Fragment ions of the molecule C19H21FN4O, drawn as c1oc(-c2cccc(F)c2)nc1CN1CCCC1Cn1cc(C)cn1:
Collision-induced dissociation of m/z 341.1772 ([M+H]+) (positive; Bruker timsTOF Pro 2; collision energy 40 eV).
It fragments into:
above 30% of base peak at m/z 121.045, 148.056 [C9H7FN+], 176.051 [C10H7FNO+].
5-30% at m/z 123.025, 259.124 [C15H16FN2O+].
below 5% at m/z 101.039, 120.081 [C8H10N+].
